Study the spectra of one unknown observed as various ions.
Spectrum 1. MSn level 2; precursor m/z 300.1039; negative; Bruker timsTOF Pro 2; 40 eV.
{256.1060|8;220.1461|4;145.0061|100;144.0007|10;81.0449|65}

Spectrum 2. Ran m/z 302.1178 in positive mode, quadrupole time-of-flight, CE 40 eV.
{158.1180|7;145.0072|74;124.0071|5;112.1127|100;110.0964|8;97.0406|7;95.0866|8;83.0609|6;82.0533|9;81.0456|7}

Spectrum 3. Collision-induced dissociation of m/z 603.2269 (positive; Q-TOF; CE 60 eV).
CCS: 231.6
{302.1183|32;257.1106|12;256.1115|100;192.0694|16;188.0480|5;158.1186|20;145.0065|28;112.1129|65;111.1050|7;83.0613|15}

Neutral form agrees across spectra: 301.1112 from 300.1039 as [M-H]-; 301.1105 from 302.1178 as [M+H]+; 301.1098 from 603.2269 as [2M+H]+.
Top-ranked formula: C12H19N3O4S. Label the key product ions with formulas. from the [M+H]+ precursor, 145.0072 C4H5N2O2S+; 112.1127 C7H14N+; 110.0964 C7H12N+; 95.0866 C7H11+; 82.0533 C4H6N2+. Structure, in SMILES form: Cc1[nH]ncc1S(=O)(=O)N1CCCCCCC1C(=O)O. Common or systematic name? 1-[(5-methyl-1H-pyrazol-4-yl)sulfonyl]azocane-2-carboxylic acid.
